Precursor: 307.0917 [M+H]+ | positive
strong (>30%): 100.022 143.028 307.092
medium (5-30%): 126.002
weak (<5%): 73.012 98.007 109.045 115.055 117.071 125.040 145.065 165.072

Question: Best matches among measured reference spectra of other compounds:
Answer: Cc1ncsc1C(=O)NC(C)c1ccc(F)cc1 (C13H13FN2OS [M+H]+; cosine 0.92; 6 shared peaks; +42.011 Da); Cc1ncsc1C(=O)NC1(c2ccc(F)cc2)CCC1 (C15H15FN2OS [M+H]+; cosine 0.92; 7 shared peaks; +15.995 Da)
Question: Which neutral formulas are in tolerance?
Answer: C15H15FN2O2S (+1.9 ppm), C9H15ClF4N4O (-8.6 ppm), C8H20FN2O5PS (+9.7 ppm); 62 CHNOPSFCl formulas within 10 ppm
Question: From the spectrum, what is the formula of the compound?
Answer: C15H15FN2O2S
Question: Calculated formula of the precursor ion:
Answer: C15H16FN2O2S+
Question: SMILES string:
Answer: Cc1ncsc1C(=O)NC1CCCOc2c(F)cccc21
Question: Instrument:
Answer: Bruker timsTOF Pro 2
Question: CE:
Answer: stepped 20/40/60 eV
Question: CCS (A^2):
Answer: 172.5
